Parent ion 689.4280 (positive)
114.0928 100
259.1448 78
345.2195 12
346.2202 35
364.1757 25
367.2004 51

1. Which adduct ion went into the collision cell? [2M+H]+
2. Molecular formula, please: C20H28N2O3
3. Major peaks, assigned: 259.1448 C15H19N2O2+, 114.0928 C6H12NO+
4. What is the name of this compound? 1-({3-[(cyclopentyloxy)methyl]phenyl}methyl)-3-{7-oxabicyclo[2.2.1]heptan-2-yl}urea
5. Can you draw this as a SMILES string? O=C(NCc1cccc(COC2CCCC2)c1)NC1CC2CCC1O2
6. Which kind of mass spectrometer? Bruker timsTOF Pro 2
7. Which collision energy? 40 eV
8. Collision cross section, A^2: 249.5
